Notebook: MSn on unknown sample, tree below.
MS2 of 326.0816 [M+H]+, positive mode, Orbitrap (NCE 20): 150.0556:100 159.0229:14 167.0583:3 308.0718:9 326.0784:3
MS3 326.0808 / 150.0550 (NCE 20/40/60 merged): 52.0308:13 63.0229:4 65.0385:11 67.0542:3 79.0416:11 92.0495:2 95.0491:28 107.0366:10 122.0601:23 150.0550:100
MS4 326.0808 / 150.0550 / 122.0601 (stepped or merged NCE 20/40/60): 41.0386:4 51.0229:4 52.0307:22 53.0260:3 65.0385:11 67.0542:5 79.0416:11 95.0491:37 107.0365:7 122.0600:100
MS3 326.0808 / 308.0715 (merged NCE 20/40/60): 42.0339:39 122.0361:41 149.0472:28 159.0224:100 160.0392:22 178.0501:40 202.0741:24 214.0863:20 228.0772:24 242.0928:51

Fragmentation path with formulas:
C13H16N3O5S+, minus C5H8N2O3S gives C8H8NO2+, minus CO gives C7H8NO+
C13H16N3O5S+, minus H2O gives C13H14N3O4S+
formula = C13H15N3O5S
smiles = COc1ccc(C(=O)O)c(NS(=O)(=O)c2cn(C)nc2C)c1
